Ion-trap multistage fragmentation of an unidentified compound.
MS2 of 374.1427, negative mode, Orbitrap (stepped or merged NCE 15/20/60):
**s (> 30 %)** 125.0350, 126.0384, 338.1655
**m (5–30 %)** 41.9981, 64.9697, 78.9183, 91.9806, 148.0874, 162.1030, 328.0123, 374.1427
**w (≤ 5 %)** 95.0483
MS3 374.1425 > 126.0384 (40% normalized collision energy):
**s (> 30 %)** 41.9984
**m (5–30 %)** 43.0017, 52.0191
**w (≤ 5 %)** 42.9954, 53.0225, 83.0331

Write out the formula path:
C15H25ClN5O2S- -(C9H17ClN4O2)-> C6H8NS-
Q: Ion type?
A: [M+Cl]-
Q: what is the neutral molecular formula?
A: C15H25N5O2S
Q: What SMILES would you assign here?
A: Cc1nc(C2CN(S(=O)(=O)N3CCCCC3)CC2C2CC2)n[nH]1
